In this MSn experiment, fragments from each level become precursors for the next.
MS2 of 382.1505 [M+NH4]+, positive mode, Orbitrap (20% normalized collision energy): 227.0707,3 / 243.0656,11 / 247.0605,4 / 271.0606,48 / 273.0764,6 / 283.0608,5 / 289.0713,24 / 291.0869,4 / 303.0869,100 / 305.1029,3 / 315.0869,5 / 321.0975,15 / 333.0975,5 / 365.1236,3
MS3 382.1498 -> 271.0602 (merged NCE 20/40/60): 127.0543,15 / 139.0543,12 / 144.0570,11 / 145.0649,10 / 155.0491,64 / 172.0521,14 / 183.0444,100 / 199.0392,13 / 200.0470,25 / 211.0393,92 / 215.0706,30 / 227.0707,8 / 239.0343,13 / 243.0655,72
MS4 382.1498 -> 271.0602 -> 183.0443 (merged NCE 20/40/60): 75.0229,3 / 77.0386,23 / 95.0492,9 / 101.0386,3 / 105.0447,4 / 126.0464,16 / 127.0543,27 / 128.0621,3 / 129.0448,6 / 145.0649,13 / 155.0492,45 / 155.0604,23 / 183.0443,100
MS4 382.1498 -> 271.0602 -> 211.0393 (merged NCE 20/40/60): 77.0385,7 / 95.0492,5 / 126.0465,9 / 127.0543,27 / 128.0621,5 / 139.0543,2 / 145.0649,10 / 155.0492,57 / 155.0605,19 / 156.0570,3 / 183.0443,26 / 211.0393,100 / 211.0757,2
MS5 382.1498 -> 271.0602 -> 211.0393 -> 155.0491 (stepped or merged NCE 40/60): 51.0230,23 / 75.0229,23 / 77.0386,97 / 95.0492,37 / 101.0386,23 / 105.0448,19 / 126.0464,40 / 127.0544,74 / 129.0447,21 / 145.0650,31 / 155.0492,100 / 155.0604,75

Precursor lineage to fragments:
C18H24NO8+ -(C3H13NO3)-> C15H11O5+ -(C3H4O3)-> C12H7O2+
C18H24NO8+ -(C3H13NO3)-> C15H11O5+ -(C2H4O2)-> C13H7O3+ -(C2O2)-> C11H7O+
1. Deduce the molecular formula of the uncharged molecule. C18H20O8
2. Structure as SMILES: COC(=O)CC1CC2(C(=O)c3c(O)cccc3C2(O)C(=O)OC)C(C)O1
